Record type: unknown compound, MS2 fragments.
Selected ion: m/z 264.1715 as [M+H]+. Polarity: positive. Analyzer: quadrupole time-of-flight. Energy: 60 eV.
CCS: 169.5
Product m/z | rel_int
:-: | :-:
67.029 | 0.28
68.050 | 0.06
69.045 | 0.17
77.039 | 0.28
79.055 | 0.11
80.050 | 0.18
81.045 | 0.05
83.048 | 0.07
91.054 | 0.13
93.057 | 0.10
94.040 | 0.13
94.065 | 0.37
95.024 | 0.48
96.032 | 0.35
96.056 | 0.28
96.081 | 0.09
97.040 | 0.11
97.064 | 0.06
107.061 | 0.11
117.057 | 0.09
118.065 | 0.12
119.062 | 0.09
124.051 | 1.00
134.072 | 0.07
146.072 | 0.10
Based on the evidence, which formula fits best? C14H21N3O2. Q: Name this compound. 5-[6-(2-methylpropoxy)pyrazin-2-yl]-5-azaspiro[2.4]heptan-7-ol. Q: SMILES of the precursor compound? CC(C)COc1cncc(N2CC(O)C3(CC3)C2)n1.
